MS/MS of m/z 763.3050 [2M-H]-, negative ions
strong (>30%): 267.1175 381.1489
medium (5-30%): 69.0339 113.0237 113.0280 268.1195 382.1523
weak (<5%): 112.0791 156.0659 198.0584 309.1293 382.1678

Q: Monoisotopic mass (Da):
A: 382.1562
Q: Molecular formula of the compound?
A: C18H26N2O5S
Q: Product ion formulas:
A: 381.1489 C18H25N2O5S-; 267.1175 C13H19N2O2S-; 156.0659 C7H10NO3-; 113.0237 C5H5O3-; 69.0339 C4H5O-
Q: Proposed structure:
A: CC(C)c1ccc(S(=O)(=O)N2CCN(C(=O)CCCC(=O)O)CC2)cc1
Q: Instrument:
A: Bruker timsTOF Pro 2
Q: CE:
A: 60 eV
Q: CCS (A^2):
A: 261.9
